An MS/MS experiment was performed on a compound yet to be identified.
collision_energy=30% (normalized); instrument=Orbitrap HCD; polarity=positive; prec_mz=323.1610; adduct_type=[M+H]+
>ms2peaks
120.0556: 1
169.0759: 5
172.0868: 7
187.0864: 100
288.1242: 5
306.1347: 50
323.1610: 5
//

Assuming [M+H]+, subtracting the adduct gives 323.1610 - 1.0073 = 322.1537 Da for the neutral.
A 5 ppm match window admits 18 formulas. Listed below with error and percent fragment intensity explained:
C9H19F5N6O -1.0 ppm, 34%
C17H18N6O -1.5 ppm, 97%
C9H20ClFN10 -2.4 ppm, 96%
C16H22N2O5 +2.6 ppm, 60%
Coverage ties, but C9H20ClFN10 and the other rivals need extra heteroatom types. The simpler C17H18N6O is right (-1.5 ppm; RDBE 12).
Fragment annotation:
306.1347 C17H16N5O+, loss of ammonia (H3N)
288.1242 C17H14N5+, loss of H5NO
187.0864 C11H11N2O+, loss of C6H8N4
172.0868 C10H10N3+, loss of C7H9N3O
169.0759 C11H9N2+, loss of C6H10N4O
Confirmed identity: 4-(4-{[1,2,4]triazolo[4,3-a]pyridin-3-yl}piperidin-1-yl)pyridine-3-carboxamide, C17H18N6O, NC(=O)c1cnccc1N1CCC(c2nnc3ccccn23)CC1
Heads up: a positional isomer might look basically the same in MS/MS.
